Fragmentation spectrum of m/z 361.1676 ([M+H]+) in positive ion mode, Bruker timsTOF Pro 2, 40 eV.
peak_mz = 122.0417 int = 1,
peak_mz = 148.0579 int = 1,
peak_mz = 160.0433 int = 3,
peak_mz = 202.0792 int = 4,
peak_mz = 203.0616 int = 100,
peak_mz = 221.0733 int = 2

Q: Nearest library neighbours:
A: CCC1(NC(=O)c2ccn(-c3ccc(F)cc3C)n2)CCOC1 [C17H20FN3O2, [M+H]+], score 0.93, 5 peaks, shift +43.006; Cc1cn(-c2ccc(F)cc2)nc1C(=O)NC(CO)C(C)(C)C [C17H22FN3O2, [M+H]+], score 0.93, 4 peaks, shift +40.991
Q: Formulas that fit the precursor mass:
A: C18H21FN4O3 (+1.5 ppm), C11H29N4O5PS (+1.9 ppm), C21H28OS2 (+6.0 ppm), C18H24ClF3N2 (+6.4 ppm); 76 CHNOPSFCl formulas within 10 ppm
Q: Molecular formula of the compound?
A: C18H21FN4O3
Q: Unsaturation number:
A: 10
Q: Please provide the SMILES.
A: c1cc(-n2nc(C(=O)N3CC(OC(=O)NC(C)C)C3)cc2C)ccc1F
